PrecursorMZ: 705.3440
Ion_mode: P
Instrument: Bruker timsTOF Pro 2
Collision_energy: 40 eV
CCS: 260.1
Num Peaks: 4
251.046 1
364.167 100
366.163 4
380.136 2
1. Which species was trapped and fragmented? [2M+Na]+
2. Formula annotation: C16H27N3O3S
3. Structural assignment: CC1CCCCC1NC(=O)C(C)S(=O)(=O)c1nccn1C(C)C
